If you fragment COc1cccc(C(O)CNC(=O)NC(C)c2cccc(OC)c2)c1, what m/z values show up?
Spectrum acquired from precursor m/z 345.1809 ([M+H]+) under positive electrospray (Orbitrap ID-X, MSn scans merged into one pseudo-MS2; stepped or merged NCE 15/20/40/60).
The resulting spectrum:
327.171	23	C19H23N2O3+
193.097	9	C10H13N2O2+
150.091	100	C9H12NO+
135.080	15	C9H11O+
121.065	15	C8H9O+
118.065	20	C8H8N+
105.070	18	C8H9+
91.054	16	C7H7+
